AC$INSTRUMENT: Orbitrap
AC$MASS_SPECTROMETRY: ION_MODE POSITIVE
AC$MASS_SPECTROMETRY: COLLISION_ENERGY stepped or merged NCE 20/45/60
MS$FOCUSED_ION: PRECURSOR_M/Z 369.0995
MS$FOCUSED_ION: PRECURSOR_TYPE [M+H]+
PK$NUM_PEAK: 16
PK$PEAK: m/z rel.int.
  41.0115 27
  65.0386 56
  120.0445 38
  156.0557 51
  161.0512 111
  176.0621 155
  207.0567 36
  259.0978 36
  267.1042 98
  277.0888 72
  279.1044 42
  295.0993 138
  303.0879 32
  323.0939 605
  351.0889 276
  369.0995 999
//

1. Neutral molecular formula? C18H13FN4O4
2. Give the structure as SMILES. C(=O)(O)c1ccc(Nc2nc(Nc3cccc(C(=O)O)c3)ncc2F)cc1
